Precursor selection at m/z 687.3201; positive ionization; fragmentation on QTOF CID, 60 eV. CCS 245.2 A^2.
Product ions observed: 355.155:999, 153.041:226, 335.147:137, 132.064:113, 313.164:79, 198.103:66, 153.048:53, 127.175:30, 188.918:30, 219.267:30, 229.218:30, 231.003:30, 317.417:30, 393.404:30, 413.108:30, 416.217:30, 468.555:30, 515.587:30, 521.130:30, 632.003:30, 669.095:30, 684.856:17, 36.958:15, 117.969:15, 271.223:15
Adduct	[2M+Na]+
Formula	C17H21FN4O2
Smiles	O=C(C1CC(F)CN1Cc1ccc2cn[nH]c2c1)N1CCOCC1
